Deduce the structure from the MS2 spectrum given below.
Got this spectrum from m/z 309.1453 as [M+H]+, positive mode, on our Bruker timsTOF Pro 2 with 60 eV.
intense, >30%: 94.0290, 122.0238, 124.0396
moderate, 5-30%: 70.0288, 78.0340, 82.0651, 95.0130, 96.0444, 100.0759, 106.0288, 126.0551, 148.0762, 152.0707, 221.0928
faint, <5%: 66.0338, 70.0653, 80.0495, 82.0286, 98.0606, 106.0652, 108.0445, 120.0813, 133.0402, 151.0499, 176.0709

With [M+H]+ as the ion type, we get M = 309.1453 - 1.0073 = 308.1380.
Searched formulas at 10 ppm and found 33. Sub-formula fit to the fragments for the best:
C15H20N2O5 +2.6 ppm, 99%
C13H17FN6O2 -5.4 ppm, 97%
C9H21N6O4P +6.0 ppm, 64%
C14H21N4O2P -7.1 ppm, 96%
Tie-break: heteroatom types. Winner C15H20N2O5 (+2.6 ppm, RDBE 7); runner-up C13H17FN6O2 needs more element kinds.
Interpretation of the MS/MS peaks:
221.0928 C11H13N2O3+, loss of C4H8O2
126.0551 C6H8NO2+, loss of C9H13NO3
124.0396 C6H6NO2+, loss of C9H15NO3
122.0238 C6H4NO2+, loss of C9H17NO3
106.0288 C6H4NO+, loss of C9H17NO4
100.0759 C5H10NO+, loss of C10H11NO4
94.0290 C5H4NO+, loss of C10H17NO4
78.0340 C5H4N+, loss of C10H17NO5
70.0288 C3H4NO+, loss of C12H17NO4
Top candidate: 3-hydroxy-1-[6-(propan-2-yloxy)pyridine-3-carbonyl]piperidine-3-carboxylic acid, C15H20N2O5, SMILES CC(C)Oc1ccc(C(=O)N2CCCC(O)(C(=O)O)C2)cn1
